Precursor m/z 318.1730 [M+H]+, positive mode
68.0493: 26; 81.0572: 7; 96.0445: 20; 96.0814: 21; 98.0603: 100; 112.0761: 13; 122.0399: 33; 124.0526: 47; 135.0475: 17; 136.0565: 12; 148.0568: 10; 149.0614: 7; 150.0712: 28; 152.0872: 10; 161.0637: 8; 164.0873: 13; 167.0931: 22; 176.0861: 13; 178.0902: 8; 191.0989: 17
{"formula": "C16H20FN5O", "fragments": "150.0712 C9H9FN+, 124.0526 C5H6N3O+, 122.0399 C7H5FN+, 98.0603 C5H8NO+, 68.0493 C4H6N+", "smiles": "Cc1c(C(=O)N2CCN(c3cccc(F)c3)CC2C)nnn1C", "name": "1-(1,5-dimethyl-1H-1,2,3-triazole-4-carbonyl)-4-(3-fluorophenyl)-2-methylpiperazine", "instrument": "Bruker timsTOF Pro 2", "collision_energy": "40 eV", "ccs": "173.6"}
